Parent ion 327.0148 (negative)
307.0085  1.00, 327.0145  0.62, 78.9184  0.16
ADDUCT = [M-H]-
NEUTRAL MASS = 328.0223
FORMULA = C13H14BrFN2O2
PRECURSOR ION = C13H13BrFN2O2-
FRAGMENTS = 307.0085 C13H12BrN2O2-, 78.9184 Br-
DIAGNOSTIC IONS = 78.9184 = bromide
SMILES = Cc1c(Br)ccc(NC(=O)CN2CCCC2=O)c1F
INSTRUMENT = Bruker timsTOF Pro 2
COLLISION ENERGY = 20 eV
CCS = 168.2
